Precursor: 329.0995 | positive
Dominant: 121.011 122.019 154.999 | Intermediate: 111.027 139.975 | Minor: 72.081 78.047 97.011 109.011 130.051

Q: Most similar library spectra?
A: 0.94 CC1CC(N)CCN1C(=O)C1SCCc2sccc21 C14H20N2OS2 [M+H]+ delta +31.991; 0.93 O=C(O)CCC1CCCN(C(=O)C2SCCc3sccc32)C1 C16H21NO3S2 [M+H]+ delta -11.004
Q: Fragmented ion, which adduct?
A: [M+H]+
Q: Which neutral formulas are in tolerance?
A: C11H21FN2O4S2 (-1.4 ppm), C14H20N2O3S2 (+2.1 ppm), C12H9FN10O (-6.9 ppm), C11H22Cl2N4OS (+9.4 ppm), C12H19F3N2OS2 (+9.6 ppm); 74 CHNOPSFCl formulas within 10 ppm
Q: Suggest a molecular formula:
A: C14H20N2O3S2
Q: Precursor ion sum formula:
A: C14H21N2O3S2+
Q: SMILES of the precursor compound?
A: CN(C)CCN(CC(=O)O)C(=O)C1SCCc2sccc21
Q: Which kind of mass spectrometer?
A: Bruker timsTOF Pro 2
Q: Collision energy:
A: 60 eV
Q: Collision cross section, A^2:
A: 170.6
